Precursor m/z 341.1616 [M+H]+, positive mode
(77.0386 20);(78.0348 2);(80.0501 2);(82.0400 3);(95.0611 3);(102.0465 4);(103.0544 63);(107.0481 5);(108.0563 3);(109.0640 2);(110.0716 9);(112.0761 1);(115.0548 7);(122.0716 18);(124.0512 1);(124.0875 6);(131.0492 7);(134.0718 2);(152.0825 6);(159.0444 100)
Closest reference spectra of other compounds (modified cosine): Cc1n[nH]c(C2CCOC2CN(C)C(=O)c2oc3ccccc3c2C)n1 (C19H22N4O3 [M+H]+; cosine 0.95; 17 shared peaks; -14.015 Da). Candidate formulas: C18H20N4O3 (+2.3 ppm), C18H20F4N2 (-5.7 ppm), C23H20N2O (-9.5 ppm); 48 CHNOPSFCl formulas within 10 ppm. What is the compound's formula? C18H20N4O3. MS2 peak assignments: 159.0444 C10H7O2+, 103.0544 C8H7+, 77.0386 C6H5+. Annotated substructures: amide; benzene ring; furan. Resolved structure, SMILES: Cc1c(C(=O)N(C)CC2OCCC2c2ncn[nH]2)oc2ccccc12. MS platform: Bruker timsTOF Pro 2. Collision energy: 60 eV. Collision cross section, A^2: 182.2.
